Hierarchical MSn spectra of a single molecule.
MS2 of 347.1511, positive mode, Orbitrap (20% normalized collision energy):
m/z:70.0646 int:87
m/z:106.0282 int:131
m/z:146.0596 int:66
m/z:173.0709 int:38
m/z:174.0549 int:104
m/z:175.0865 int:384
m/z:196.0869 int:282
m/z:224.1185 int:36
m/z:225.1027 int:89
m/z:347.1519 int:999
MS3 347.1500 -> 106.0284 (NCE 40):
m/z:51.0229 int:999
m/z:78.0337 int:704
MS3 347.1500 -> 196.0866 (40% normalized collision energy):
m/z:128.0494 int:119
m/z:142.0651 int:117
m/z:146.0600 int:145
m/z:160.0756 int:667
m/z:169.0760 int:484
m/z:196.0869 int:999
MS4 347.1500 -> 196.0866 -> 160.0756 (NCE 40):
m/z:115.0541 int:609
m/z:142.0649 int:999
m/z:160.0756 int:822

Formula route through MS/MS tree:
C20H19N4O2+ -(C14H15N3O)-> C6H4NO+
C20H19N4O2+ -(C8H9NO2)-> C12H10N3+
- How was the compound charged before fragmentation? [M+H]+
- What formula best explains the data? C20H18N4O2
- Tentative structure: O=C(NC1CCN(C(=O)c2ccncc2)C1)c1ccc2ccccc2n1
